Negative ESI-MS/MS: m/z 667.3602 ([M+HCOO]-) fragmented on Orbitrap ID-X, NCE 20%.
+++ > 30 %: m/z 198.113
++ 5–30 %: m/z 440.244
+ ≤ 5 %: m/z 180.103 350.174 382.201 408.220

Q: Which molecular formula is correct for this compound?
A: C36H50N2O7
Q: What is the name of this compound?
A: Trienomycin A
Q: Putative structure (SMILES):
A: COC1C=CC=CC=CCC(OC(=O)C(C)NC(=O)C2CCCCC2)C(C)C(O)C(C)=CCCc2cc(O)cc(c2)NC(=O)C1
